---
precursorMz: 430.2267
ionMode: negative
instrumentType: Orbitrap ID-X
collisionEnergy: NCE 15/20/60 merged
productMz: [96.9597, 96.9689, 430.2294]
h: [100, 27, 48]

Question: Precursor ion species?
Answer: [M+Cl]-
Question: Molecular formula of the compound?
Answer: C24H33N3O2
Question: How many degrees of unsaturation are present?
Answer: 10
